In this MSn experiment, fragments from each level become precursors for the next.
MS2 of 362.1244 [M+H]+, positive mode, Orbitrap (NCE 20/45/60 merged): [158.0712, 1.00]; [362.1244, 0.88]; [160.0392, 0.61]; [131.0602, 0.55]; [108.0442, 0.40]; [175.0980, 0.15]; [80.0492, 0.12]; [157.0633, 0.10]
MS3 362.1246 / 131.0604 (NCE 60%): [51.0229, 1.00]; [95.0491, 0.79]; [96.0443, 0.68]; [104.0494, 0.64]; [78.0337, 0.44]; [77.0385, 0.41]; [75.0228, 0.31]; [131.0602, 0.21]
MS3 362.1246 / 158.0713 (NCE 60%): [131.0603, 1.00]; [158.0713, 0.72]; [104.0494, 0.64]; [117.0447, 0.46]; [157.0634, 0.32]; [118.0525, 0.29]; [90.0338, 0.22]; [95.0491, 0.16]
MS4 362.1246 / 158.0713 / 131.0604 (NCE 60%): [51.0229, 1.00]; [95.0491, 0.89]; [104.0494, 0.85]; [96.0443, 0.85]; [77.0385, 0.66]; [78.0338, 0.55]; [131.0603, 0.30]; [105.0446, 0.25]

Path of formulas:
C19H16N5O3+, minus C11H9N3O3 gives C8H7N2+
C19H16N5O3+, minus C10H8N2O3 gives C9H8N3+, minus CHN gives C8H7N2+
MolecularFormula: C19H15N5O3
Structure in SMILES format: O=C(CN1C(=O)c2ccccc2C1=O)NCc1cccnc1-n1ccnc1
